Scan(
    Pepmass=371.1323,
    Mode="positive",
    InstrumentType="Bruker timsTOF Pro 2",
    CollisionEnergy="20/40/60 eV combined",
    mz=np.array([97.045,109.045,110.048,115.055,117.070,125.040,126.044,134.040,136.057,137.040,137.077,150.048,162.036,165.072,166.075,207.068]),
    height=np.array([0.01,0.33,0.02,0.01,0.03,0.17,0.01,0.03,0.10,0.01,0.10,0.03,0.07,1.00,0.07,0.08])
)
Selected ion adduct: [M+H]+
Anyone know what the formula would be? C19H16F2N4O2
Predicted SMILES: n1nc(C(=O)NC2CCCOc3cc(F)ccc32)cn1-c1ccc(F)cc1
Proper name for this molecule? N-(8-fluoro-2,3,4,5-tetrahydro-1-benzoxepin-5-yl)-1-(4-fluorophenyl)-1H-1,2,3-triazole-4-carboxamide
